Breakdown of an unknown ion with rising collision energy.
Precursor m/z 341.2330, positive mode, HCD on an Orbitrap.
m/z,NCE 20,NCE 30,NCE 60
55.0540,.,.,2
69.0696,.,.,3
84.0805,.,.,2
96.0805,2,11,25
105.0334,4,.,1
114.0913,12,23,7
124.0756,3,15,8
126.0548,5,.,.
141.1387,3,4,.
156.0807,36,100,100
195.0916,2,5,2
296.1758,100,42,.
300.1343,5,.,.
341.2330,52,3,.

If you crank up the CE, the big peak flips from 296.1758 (C18H22N3O+) to 156.0807 (C11H10N+).
Q: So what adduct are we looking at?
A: [M+H]+
Q: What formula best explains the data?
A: C20H28N4O
Q: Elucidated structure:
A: CN(C)C1CCCN(CC(=O)NCCc2cccc3cccnc23)C1
